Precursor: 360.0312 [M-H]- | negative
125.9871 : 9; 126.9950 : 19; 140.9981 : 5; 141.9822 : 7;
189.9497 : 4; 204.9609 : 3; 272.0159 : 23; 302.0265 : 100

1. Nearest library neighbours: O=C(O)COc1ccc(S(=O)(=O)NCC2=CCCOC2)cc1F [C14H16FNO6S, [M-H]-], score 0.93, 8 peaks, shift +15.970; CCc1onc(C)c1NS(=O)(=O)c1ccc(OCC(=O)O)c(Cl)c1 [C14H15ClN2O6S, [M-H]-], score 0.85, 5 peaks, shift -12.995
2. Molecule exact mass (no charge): 361.0387
3. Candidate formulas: C14H16ClNO6S (-0.6 ppm), C10H14F3N3O4S2 (+1.9 ppm), C12H15N3O6S2 (-4.8 ppm), C12H7N7O7 (-6.1 ppm), C18H7F4NO3 (+6.3 ppm); 143 CHNOPSFCl formulas within 10 ppm
4. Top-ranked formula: C14H16ClNO6S
5. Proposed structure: O=C(O)COc1ccc(S(=O)(=O)NCC2=CCCOC2)cc1Cl
6. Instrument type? Bruker timsTOF Pro 2
7. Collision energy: 20/40/60 eV combined
8. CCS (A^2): 237.5
